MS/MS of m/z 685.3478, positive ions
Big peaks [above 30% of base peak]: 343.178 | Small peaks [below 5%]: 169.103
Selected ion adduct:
[2M+H]+
What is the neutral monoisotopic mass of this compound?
342.1692
Write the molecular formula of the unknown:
C18H22N4O3
Peak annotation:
343.178 C18H23N4O3+
Ring/double-bond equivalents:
10
Which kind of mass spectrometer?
Bruker timsTOF Pro 2
Which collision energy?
20 eV
CCS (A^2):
268.6
